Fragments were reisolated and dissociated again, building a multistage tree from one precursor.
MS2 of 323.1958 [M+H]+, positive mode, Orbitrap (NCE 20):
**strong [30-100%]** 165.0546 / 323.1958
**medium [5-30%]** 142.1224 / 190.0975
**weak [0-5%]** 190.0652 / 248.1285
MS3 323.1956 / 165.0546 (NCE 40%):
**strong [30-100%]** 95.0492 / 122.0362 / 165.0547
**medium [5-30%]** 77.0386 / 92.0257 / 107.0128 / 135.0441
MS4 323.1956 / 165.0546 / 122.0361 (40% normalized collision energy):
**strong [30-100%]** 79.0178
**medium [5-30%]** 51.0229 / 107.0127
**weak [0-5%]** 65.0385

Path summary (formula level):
C17H27N2O4+, minus C8H18N2O gives C9H9O3+, minus C2H3O gives C7H6O2+
Question: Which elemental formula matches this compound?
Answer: C17H26N2O4
Question: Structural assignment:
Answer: COCCN1CCC(NC(=O)c2ccc(OC)cc2OC)CC1
